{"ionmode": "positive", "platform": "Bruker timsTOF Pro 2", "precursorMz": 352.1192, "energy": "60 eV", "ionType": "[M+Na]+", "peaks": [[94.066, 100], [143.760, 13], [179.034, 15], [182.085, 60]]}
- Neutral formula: C18H20ClN3O
- Structural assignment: Cn1cc(C(=O)N2CCCC3(CC3)C2)c(-c2ccccc2Cl)n1
